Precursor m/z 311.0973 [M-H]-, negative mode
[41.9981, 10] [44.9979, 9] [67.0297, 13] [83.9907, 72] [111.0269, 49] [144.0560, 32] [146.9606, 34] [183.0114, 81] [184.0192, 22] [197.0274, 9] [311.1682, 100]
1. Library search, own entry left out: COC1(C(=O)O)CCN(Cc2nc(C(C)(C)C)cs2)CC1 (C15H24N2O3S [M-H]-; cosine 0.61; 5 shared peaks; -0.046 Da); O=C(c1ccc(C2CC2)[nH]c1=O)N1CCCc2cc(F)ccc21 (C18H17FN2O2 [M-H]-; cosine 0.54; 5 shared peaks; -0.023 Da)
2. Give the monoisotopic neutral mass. 312.1045
3. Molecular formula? C16H16N4OS
4. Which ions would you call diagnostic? 41.9981 = cyanate
5. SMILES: Cc1cc(C(=O)NCc2ccc(-n3ccnc3)nc2)sc1C
6. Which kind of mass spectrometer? Orbitrap ID-X
7. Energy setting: NCE 45%
